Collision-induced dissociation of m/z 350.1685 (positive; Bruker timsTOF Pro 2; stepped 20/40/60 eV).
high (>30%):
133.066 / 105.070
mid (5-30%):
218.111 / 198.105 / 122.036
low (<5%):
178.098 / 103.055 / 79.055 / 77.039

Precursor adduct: [M+H]+. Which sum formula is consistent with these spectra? C18H21F2N3O2. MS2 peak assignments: 218.111 C9H14F2N3O+; 105.070 C8H9+; 103.055 C8H7+. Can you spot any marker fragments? 77.039 = phenyl. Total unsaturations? 9. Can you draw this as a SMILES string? CC(C)Cn1ncc(C(=O)NC2CCOc3ccccc32)c1C(F)F. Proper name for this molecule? 5-(difluoromethyl)-N-(3,4-dihydro-2H-1-benzopyran-4-yl)-1-(2-methylpropyl)-1H-pyrazole-4-carboxamide.
